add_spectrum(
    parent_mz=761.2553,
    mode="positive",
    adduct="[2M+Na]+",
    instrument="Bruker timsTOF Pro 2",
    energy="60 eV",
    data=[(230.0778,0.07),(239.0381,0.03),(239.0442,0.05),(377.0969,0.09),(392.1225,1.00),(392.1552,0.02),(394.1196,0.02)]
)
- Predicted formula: C19H19N3O5
- Formula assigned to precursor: C38H38N6NaO10+
- Major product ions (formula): 392.1225 C19H19N3NaO5+
- Tentative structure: c1cccc2c(=O)[nH]n(CCC(=O)Nc3cc(OC)ccc3OC)c(=O)c12
